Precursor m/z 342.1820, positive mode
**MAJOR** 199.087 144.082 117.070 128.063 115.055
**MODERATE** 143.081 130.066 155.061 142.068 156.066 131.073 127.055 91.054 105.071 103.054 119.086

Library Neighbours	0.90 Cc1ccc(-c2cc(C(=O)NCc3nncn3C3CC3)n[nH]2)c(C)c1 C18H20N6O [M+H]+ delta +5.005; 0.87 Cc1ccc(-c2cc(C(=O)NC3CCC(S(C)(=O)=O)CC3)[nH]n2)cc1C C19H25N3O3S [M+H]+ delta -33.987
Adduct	[M+H]+
Neutral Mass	341.1739
Formula	C19H23N3O3
Fragments	199.087 C12H11N2O+, 156.066 C7H10NO3+, 155.061 C10H7N2+, 142.068 C10H8N+, 105.071 C8H9+, 103.054 C8H7+, 91.054 C7H7+
Rdbe	10
Smiles	Cc1ccc(-c2cc(C(=O)N3CCC(C)(C(=O)O)CC3)n[nH]2)c(C)c1
Instrument	Bruker timsTOF Pro 2
Collision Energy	60 eV
Ccs	188.3
